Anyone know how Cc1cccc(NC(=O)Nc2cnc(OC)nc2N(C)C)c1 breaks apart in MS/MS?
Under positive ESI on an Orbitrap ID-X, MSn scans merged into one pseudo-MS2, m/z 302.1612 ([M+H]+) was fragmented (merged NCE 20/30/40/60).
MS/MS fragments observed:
above 30% of base peak: 195.0877 [C8H11N4O2+] 302.1614 [C15H20N5O2+]
5-30%: 44.0495 [C2H6N+] 55.0290 85.0760 94.0399 [C4H4N3+] 150.0299 [C6H4N3O2+] 151.0376 [C6H5N3O2+] 165.0407 [C6H5N4O2+] 167.0929 [C7H11N4O+] 180.0643 [C7H8N4O2+]
